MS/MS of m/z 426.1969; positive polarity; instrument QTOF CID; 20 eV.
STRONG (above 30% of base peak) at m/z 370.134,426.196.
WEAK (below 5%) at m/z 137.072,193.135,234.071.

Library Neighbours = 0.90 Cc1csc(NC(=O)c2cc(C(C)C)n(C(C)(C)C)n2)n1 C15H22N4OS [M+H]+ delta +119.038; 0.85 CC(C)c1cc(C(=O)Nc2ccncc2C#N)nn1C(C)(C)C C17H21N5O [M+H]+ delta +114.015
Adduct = [M+H]+
Neutral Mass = 425.1885
Candidate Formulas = C19H34ClFNO4P (-0.4 ppm), C14H31F3N3O6P (-1.5 ppm), C22H27N5O2S (+2.5 ppm), C21H26F3N3O3 (-7.1 ppm), C14H32ClF3N5O2P (-8.9 ppm); 121 CHNOPSFCl formulas within 10 ppm
Formula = C22H27N5O2S
Fragments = 370.134 C18H20N5O2S+; 234.071 C11H12N3OS+
Smiles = CC(=O)Nc1ccc(-c2csc(NC(=O)c3cc(C(C)C)n(C(C)(C)C)n3)n2)cc1
